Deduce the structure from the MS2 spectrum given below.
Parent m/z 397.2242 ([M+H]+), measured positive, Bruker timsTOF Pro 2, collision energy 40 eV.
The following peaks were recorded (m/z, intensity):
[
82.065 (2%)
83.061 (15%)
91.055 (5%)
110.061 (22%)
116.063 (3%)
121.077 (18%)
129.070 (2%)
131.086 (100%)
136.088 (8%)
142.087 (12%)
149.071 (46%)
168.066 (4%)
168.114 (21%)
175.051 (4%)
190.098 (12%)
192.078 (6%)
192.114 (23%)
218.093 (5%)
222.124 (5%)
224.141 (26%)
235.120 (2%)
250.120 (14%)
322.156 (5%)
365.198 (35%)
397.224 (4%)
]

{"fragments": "365.198 C21H25N4O2+, 224.141 C11H18N3O2+, 192.114 C10H14N3O+, 168.114 C8H14N3O+, 149.071 C8H9N2O+, 131.086 C10H11+, 121.077 C7H9N2+, 110.061 C6H8NO+", "formula": "C22H28N4O3", "rdbe": "11", "smiles": "COCCN1C(=O)CC(C(=O)NCc2ccc3c(c2)CCC3)C1c1nccn1C"}
